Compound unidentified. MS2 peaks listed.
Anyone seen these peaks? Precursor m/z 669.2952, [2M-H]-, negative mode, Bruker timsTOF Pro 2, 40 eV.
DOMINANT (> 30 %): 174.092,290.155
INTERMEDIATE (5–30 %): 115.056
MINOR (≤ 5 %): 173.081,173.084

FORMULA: C21H21NO3
SMILES: O=C(O)Cc1cccc(C(=O)N(C2CC2)C2CCc3ccccc32)c1
NAME: 2-{3-[cyclopropyl(2,3-dihydro-1H-inden-1-yl)carbamoyl]phenyl}acetic acid
